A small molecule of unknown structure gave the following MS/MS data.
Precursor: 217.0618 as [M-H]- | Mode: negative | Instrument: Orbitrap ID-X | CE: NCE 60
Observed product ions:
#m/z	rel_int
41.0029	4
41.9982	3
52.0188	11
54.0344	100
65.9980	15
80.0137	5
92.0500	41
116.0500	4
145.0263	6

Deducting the [M-H]- adduct from the precursor gives 217.0618 + 1.0073 = 218.0691 Da.
The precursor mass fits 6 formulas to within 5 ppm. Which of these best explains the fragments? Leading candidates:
C11H10N2O3 -0.3 ppm, 97%
C9H12F2N2S +0.7 ppm, 82%
C6H11ClN6O +3.6 ppm, 95%
Rather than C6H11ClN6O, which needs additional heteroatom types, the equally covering C11H10N2O3 is selected (-0.3 ppm, RDBE 8).
Subformula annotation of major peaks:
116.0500 C8H6N-, loss of C3H3NO3
92.0500 C6H6N-, loss of C5H3NO3
80.0137 C4H2NO-, loss of C7H7NO2
65.9980 C3NO-, loss of C8H9NO2
54.0344 C3H4N-, loss of C8H5NO3
52.0188 C3H2N-, loss of C8H7NO3
41.9982 CNO-, loss of C10H9NO2; cyanate
41.0029 C2HO-, loss of C9H8N2O2
Fragment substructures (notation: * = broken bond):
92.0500 *N(*)c1ccccc1
Formula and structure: C11H10N2O3; c1ccccc1N1N=C(CC(=O)O)CC1=O
